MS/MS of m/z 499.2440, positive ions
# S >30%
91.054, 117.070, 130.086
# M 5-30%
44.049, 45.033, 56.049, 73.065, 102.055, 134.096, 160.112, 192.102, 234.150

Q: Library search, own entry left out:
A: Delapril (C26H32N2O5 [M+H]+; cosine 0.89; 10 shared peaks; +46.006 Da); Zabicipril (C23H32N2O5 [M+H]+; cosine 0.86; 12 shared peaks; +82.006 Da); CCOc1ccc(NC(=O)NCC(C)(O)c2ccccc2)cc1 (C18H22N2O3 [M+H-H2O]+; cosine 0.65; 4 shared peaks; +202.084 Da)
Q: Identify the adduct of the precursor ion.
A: [M+H]+
Q: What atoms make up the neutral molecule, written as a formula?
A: C27H34N2O7
Q: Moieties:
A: carboxylic acid, ester, amide, methoxy, secondary amine, benzene ring
Q: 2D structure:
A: CCOC(=O)C(CCc1ccccc1)NC(C)C(=O)N1Cc2cc(OC)c(OC)cc2CC1C(=O)O
Q: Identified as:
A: Moexipril
Q: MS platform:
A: Orbitrap ID-X
Q: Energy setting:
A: NCE 60
